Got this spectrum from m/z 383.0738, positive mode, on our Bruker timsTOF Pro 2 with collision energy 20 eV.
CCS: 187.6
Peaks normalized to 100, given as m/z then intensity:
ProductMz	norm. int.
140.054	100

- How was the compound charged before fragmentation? [M+H]+
- Candidate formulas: C22H16F2S2 (+1.0 ppm), C16H18N2O5S2 (+2.1 ppm), C11H18F4N2O4S2 (+5.5 ppm), C18H12FN4O3P (+8.9 ppm), C15H17ClF2O7 (+9.0 ppm); 200 CHNOPSFCl formulas within 10 ppm
- Deduce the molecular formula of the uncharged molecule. C16H18N2O5S2
- Parent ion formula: C16H19N2O5S2+
- Top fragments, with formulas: 140.054 C7H10NS+
- SMILES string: CCC(C)(NS(=O)(=O)c1ccc2c(c1)CC(C(=O)O)O2)c1nccs1
